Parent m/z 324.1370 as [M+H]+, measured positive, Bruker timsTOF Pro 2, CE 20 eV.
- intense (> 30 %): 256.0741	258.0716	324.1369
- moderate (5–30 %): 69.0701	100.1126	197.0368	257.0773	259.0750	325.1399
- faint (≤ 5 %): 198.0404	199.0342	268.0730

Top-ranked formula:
C17H22ClNO3
Deduced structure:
CC(C1CC1)N(C)C(=O)Cc1cc(Cl)c2c(c1)OCCCO2
Compound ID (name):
2-(9-chloro-3,4-dihydro-2H-1,5-benzodioxepin-7-yl)-N-(1-cyclopropylethyl)-N-methylacetamide
